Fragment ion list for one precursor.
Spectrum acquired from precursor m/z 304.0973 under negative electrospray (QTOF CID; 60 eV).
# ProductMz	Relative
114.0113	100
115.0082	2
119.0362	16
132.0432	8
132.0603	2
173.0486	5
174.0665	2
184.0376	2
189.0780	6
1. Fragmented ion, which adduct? [M-H]-
2. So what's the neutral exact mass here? 305.1043
3. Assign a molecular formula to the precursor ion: C14H15ClN5O-
4. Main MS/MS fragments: 189.0780 C9H9N4O-; 119.0362 C5H3N4-; 114.0113 C5H5ClN-
5. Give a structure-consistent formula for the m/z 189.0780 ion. C9H9N4O-
6. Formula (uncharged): C14H16ClN5O
7. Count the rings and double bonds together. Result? 9
8. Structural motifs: amide; aniline nitrogen; pyrrolidine; pyrimidine; aryl chloride
9. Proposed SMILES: n1cnc(N2CCCC2)c(NC(=O)c2cc(Cl)cn2C)c1
